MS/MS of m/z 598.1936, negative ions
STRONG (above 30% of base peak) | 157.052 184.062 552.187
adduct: [M+HCOO]-
candidate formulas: C26H23F4N9O (-1.4 ppm), C26H34ClF5NO2P (+3.3 ppm), C27H28FN5O7 (-3.4 ppm); 229 CHNOPSFCl formulas within 5 ppm
formula: C26H23F4N9O
precursor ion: C27H24F4N9O3-
fragments: 552.187 C26H22F4N9O-; 184.062 C9H6N5-; 157.052 C8H5N4-
groups: amide, tertiary amine, nitrile, pyridine, piperidine, pyrazole, pyrimidine
smiles: N#CCC1(n2cc(-c3ncnc4[nH]ccc34)cn2)CN(C2CCN(C(=O)c3ccnc(C(F)(F)F)c3F)CC2)C1
name: Itacitinib
instrument: Orbitrap ID-X, MSn scans merged into one pseudo-MS2
collision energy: NCE 15/20/40/60 merged
